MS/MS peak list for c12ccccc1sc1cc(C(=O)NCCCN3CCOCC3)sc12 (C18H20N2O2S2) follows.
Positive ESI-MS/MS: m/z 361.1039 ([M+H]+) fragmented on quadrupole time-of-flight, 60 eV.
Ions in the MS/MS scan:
216.978 999 C11H5OS2+
188.984 980 C10H5S2+
145.011 140
100.076 25 C5H10NO+
